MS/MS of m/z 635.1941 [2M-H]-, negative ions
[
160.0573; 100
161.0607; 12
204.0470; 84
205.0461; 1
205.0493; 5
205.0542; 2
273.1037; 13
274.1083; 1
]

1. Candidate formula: C16H15FN2O4
2. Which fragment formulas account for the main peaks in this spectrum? 160.0573 C10H7FN-
3. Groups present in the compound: carboxylic acid; amide; benzene ring; pyridine; morpholine; aryl fluoride
4. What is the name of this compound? 4-(7-fluoro-2-methylquinoline-3-carbonyl)morpholine-3-carboxylic acid
5. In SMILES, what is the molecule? c1(C(=O)N2CCOCC2C(=O)O)cc2ccc(F)cc2nc1C
6. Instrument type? Bruker timsTOF Pro 2
7. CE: 60 eV
8. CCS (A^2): 233.3
